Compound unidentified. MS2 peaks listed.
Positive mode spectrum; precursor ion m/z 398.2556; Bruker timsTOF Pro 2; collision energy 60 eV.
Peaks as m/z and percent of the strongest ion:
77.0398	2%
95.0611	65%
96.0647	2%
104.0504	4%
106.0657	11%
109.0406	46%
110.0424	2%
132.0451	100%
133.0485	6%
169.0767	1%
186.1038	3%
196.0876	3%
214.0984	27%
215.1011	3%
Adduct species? [M+H]+
What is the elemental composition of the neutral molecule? C22H31N5O2
Structure, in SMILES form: Cc1cc(C(=O)Nc2ccccc2CN2CCCC(C(N)=O)C2)nn1C(C)(C)C
